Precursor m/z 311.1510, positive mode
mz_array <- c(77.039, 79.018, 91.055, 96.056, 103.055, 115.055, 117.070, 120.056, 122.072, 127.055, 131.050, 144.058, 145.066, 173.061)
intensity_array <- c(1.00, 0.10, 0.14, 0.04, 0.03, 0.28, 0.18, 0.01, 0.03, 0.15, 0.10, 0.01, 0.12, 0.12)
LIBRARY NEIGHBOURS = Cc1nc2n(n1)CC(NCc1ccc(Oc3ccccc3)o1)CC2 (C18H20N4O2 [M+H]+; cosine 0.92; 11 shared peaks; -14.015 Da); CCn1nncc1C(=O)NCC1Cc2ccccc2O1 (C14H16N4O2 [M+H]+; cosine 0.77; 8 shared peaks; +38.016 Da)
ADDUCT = [M+H]+
CANDIDATE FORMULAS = C17H18N4O2 (+2.4 ppm), C13H24ClFN2O3 (-7.2 ppm), C14H24F2O3S (+7.4 ppm); 31 CHNOPSFCl formulas within 10 ppm
FORMULA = C17H18N4O2
DIAGNOSTIC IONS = 77.039 = phenyl
SMILES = c1cccc(Oc2ccc(CNC3CCc4ncnn4C3)o2)c1
INSTRUMENT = Bruker timsTOF Pro 2
COLLISION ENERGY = 60 eV
CCS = 163.8
